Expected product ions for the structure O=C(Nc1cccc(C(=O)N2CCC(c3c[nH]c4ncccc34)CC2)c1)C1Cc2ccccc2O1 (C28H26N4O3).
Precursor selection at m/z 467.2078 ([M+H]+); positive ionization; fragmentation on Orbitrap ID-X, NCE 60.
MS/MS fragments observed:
Major, >30%: 266.081 [C16H12NO3+], 167.073 [C12H9N+]
Moderate, 5-30%: 238.086 [C15H12NO2+], 210.091 [C14H12NO+], 192.081 [C14H10N+], 182.096 [C13H12N+], 170.060 [C11H8NO+], 165.070, 147.044 [C9H7O2+], 132.044 [C8H6NO+], 120.044 [C7H6NO+], 119.049 [C8H7O+]
